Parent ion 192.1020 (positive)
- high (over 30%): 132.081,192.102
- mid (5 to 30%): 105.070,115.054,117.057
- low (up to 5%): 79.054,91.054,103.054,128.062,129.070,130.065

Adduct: [M+H]+
Formula: C11H13NO2
Fragments: 132.081 C9H10N+; 117.057 C8H7N+; 115.054 C9H7+; 105.070 C8H9+
Diagnostic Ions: 91.054 = benzyl/tropylium
Smiles: O=C(O)CC1NCCc2ccccc21
Instrument: Orbitrap ID-X
Collision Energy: NCE 15/20/30/60 merged
